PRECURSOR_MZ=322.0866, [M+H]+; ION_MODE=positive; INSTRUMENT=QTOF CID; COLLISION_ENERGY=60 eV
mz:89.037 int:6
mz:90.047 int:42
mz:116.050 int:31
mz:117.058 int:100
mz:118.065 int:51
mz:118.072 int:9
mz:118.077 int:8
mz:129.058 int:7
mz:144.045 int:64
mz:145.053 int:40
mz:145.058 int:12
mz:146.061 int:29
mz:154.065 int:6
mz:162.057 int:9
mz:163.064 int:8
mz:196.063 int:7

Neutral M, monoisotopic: 321.0783. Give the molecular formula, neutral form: C14H15N3O4S. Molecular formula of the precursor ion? C14H16N3O4S+. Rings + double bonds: 9. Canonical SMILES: c1(S(=O)(=O)N2CCc3cccc(C(=O)O)c32)cnn(C)c1C.
